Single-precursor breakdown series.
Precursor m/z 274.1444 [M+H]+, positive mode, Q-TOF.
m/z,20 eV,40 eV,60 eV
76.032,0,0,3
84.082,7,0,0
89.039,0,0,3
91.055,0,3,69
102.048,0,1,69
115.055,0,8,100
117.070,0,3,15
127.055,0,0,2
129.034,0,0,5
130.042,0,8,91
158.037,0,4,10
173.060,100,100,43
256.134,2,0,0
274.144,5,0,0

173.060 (C11H9O2+) dominates at low energy and 115.055 (C9H7+) at high energy.
formula: C16H19NO3
smiles: C1CC1(CO)N(C)C(=O)c1coc2ccc(CC)cc12
